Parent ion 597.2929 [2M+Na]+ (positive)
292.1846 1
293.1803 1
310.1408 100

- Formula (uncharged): C17H21NO3
- Instrument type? Bruker timsTOF Pro 2
- Energy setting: 40 eV
- Collision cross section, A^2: 283.3
